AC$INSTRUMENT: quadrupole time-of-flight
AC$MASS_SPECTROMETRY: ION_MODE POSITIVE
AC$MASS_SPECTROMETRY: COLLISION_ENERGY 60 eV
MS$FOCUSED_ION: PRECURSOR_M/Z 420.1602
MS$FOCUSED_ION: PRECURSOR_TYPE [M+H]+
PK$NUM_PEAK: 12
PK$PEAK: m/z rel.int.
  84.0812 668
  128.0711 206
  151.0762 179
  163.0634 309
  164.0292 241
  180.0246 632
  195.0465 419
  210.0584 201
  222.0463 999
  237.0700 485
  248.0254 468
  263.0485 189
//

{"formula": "C20H25N3O5S", "smiles": "CCOC(=O)N1CCC(C(=O)Nc2nc(-c3ccc(OC)cc3OC)cs2)CC1"}
